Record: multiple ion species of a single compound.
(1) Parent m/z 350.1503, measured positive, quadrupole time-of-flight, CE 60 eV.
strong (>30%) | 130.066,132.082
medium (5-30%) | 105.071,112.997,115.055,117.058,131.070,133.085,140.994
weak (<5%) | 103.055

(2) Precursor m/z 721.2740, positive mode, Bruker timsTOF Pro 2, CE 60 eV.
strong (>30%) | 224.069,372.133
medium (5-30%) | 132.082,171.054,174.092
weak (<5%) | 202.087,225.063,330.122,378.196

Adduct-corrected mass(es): 349.1430 from 350.1503 as [M+H]+, 349.1424 from 721.2740 as [2M+Na]+.
Question: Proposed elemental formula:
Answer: C20H19N3O3
Question: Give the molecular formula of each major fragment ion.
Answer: from the [M+H]+ precursor, 132.082 C9H10N+; 130.066 C9H8N+; 117.058 C8H7N+; 115.055 C9H7+; 105.071 C8H9+
Question: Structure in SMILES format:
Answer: o1nc(-c2cccc(OC)c2)nc1C1Cc2ccccc2CN1C(C)=O
Question: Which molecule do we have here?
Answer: 1-{3-[3-(3-methoxyphenyl)-1,2,4-oxadiazol-5-yl]-1,2,3,4-tetrahydroisoquinolin-2-yl}ethan-1-one
